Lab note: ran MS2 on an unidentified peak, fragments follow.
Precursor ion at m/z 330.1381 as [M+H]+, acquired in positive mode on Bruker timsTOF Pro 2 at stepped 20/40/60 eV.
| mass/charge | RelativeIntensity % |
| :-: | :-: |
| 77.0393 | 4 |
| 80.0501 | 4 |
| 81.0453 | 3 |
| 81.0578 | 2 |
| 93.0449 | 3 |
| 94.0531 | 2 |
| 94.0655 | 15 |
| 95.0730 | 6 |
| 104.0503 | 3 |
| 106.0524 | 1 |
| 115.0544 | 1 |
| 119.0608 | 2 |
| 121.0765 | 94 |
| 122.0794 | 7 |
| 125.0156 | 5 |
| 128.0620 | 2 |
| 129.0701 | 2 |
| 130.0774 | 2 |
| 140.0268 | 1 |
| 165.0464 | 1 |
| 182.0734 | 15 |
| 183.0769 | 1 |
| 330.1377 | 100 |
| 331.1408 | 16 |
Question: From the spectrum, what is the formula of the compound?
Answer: C18H20ClN3O
Question: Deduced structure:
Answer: O=C(NC1(Cc2cccc(Cl)c2)CC1)C1CCCc2[nH]ncc21
Question: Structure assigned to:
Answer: N-{1-[(3-chlorophenyl)methyl]cyclopropyl}-4,5,6,7-tetrahydro-1H-indazole-4-carboxamide
